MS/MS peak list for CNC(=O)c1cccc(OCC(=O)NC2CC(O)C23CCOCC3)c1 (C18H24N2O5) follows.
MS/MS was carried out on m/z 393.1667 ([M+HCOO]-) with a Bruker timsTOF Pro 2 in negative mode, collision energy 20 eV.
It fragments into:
149.073 : 5 C8H9N2O-, 190.051 : 5 C10H8NO3-, 207.078 : 78 C10H11N2O3-, 233.094 : 19 C12H13N2O3-, 347.162 : 100 C18H23N2O5-, 393.167 : 4
CCS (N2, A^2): 187.1
